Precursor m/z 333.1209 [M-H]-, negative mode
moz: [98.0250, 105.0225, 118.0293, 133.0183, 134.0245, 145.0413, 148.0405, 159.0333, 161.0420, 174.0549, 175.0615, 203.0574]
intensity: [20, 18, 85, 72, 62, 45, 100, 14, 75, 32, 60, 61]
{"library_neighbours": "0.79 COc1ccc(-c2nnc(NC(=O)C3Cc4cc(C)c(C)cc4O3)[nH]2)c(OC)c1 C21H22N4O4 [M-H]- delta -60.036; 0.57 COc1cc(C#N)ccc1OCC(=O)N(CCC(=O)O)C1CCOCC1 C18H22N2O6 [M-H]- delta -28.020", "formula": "C15H18N4O5", "smiles": "COC(=O)CCC(=O)Nc1nnc(-c2ccc(OC)cc2OC)[nH]1", "name": "methyl 3-{[5-(2,4-dimethoxyphenyl)-4H-1,2,4-triazol-3-yl]carbamoyl}propanoate", "instrument": "Bruker timsTOF Pro 2", "collision_energy": "60 eV", "ccs": "183.1"}
